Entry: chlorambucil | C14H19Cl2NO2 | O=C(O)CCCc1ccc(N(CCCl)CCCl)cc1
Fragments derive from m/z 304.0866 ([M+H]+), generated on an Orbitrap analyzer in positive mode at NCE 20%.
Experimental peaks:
# high [above 30% of base peak]
304.0865 [C14H20Cl2NO2+]
# mid [5-30%]
46.0649,241.0863 [C12H16ClNO2+]
# low [below 5%]
168.0578 [C9H11ClN+],192.1019 [C11H14NO2+],223.9434,286.0759 [C14H18Cl2NO+]
